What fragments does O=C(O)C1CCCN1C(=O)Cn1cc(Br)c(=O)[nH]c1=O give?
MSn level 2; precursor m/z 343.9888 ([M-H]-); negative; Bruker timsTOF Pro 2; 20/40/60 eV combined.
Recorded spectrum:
78.919 20 Br-
188.931 100 C4H2BrN2O2-
228.926 26 C6H2BrN2O3-
343.988 12 C11H11BrN3O5-
CCS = 167.3
